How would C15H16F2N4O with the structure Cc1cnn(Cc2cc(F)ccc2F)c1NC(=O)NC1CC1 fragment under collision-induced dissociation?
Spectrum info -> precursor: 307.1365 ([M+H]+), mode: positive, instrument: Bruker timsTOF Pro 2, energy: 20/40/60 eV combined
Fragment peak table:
97.0633 2
101.0200 6
107.0294 4 C7H4F+
127.0357 100 C7H5F2+
184.0937 4
224.0999 19 C11H12F2N3+
250.0790 19 C12H10F2N3O+
307.1372 16 C15H17F2N4O+
CCS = 167.8
